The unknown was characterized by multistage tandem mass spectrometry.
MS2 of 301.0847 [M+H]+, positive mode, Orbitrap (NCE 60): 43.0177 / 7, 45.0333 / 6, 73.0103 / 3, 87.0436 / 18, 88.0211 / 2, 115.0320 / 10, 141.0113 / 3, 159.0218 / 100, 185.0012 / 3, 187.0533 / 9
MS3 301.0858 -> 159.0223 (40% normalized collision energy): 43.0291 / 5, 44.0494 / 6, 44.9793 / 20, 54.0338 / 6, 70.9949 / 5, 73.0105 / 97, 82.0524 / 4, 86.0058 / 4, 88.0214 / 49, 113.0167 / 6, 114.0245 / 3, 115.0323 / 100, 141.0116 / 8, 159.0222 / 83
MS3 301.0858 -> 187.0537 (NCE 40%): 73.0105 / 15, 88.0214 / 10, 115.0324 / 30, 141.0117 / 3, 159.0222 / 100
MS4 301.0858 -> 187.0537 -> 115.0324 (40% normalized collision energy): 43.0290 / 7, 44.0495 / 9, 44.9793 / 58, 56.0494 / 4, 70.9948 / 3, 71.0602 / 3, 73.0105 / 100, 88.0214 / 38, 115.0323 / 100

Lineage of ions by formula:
C12H17N2O5S+ -(C7H10O3)-> C5H7N2O2S+
C12H17N2O5S+ -(C5H6O3)-> C7H11N2O2S+ -(C3H4O2)-> C4H7N2S+
Which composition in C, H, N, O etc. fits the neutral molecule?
C12H16N2O5S
Molecule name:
5-{[5-(ethoxycarbonyl)-4-methyl-1,3-thiazol-2-yl]amino}-5-oxopentanoic acid
Inferred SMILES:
CCOC(=O)c1sc(NC(=O)CCCC(=O)O)nc1C
